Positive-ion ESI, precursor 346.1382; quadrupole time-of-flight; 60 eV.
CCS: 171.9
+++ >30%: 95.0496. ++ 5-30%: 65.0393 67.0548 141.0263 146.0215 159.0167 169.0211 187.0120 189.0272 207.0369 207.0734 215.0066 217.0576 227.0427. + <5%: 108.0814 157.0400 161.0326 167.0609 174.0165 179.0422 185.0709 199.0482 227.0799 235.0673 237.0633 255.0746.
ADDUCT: [M+H]+
FORMULA: C15H18F3N3O3
SMILES: CNC(=O)C1CCCC1Nc1nc(C(F)(F)F)ccc1C(=O)OC
NAME: methyl 2-{[2-(methylcarbamoyl)cyclopentyl]amino}-6-(trifluoromethyl)pyridine-3-carboxylate
